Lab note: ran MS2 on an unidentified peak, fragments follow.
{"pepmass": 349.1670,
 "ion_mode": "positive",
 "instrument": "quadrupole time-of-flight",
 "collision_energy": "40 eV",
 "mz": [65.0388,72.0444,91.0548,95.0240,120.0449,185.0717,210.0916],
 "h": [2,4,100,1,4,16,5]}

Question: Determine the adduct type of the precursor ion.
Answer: [M+H]+
Question: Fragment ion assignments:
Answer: 185.0717 C11H9N2O+, 91.0548 C7H7+, 72.0444 C3H6NO+
Question: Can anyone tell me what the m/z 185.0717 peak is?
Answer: C11H9N2O+
Question: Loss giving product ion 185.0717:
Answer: C9H12N2O
Question: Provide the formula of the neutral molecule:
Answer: C20H20N4O2
Question: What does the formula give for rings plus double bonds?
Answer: 13
Question: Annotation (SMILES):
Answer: CN(C)C(=O)c1ccc(NC(=O)c2cnn(Cc3ccccc3)c2)cc1
